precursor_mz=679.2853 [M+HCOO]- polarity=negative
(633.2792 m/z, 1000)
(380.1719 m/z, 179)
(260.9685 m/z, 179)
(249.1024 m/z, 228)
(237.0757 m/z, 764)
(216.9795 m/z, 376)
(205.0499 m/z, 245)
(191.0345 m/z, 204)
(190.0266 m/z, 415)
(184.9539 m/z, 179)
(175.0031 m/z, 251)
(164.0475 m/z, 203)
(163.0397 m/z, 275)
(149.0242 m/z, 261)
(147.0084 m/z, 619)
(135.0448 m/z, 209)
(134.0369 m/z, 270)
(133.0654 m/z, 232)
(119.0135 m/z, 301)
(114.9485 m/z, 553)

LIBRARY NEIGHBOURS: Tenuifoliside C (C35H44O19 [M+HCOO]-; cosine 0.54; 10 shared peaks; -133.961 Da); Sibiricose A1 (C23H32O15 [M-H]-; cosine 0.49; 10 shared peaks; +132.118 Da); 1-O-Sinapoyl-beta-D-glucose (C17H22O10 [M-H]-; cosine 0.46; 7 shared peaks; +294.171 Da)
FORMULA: C35H42N2O9
PRECURSOR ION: C36H43N2O11-
FRAGMENTS: 633.2792 C35H41N2O9-, 237.0757 C12H13O5-, 163.0397 C9H7O3-, 149.0242 C8H5O3-, 134.0369 C8H6O2-
CLASS: Alkaloids and derivatives / Yohimbine alkaloids
NP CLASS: Alkaloids > Tryptophan alkaloids
SMILES: COC(=O)C1C2CC3c4[nH]c5cc(OC)ccc5c4CCN3CC2CC(OC(=O)C=Cc2cc(OC)c(OC)c(OC)c2)C1OC
NAME: rescinnamine
MAIN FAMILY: Apocynaceae
INSTRUMENT: Orbitrap ID-X, MSn scans merged into one pseudo-MS2
COLLISION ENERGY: merged NCE 15/20/40/60
